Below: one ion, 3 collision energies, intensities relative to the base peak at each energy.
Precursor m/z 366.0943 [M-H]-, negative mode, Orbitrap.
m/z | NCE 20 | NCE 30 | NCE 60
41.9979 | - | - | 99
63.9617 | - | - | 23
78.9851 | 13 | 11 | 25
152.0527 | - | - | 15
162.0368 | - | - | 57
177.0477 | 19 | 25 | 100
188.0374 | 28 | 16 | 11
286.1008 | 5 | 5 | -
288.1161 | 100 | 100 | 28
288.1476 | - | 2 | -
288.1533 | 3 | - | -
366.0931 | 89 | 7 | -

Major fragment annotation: 288.1161 C15H18N3OS-; 188.0374 C7H10NO3S-; 41.9979 CNO-
Write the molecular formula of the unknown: C16H21N3O3S2
Canonical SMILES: Cc1cc(C)c2sc(NC(=O)C3CCCCN3S(C)(=O)=O)nc2c1
